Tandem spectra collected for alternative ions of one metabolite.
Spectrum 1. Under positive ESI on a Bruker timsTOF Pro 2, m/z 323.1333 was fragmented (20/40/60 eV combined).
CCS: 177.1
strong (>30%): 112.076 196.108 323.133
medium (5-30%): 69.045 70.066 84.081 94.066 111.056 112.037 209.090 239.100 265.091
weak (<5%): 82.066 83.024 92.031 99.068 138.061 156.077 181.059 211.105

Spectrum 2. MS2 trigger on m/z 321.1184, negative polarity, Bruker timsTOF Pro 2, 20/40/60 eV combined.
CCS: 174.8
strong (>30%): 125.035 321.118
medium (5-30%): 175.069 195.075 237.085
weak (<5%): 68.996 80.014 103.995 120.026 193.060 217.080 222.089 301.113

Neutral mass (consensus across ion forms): 322.1260 from 323.1333 as [M+H]+, 322.1257 from 321.1184 as [M-H]-
Which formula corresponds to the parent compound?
C12H17F3N4O3
Key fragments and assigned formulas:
from the [M+H]+ precursor, 239.100 C9H14F3N2O2+; 209.090 C8H12F3N2O+; 196.108 C9H14N3O2+; 112.076 C6H10NO+; 112.037 C3H5F3N+
In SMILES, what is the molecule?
Cc1noc(C2CN(CC(=O)NCC(F)(F)F)CC(C)O2)n1
